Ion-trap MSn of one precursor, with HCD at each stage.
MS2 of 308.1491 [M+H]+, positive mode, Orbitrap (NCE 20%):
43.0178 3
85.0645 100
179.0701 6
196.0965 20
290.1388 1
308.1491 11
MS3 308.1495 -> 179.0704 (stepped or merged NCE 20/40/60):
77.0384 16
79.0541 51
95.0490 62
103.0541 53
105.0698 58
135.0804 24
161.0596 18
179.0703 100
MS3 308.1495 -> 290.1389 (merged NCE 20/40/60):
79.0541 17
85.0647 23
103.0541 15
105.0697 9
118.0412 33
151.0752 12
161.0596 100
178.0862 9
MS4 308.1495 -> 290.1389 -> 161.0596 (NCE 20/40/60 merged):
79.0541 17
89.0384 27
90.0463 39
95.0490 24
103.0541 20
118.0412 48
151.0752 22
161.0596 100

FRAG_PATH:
C16H22NO5+ -(C6H11NO2)-> C10H11O3+
C16H22NO5+ -(H2O)-> C16H20NO4+ -(C6H11NO2)-> C10H9O2+
Q: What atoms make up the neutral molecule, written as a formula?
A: C16H21NO5
Q: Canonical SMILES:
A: COc1cc(C(=O)O)ccc1CCNC(=O)C1(C)CCCO1
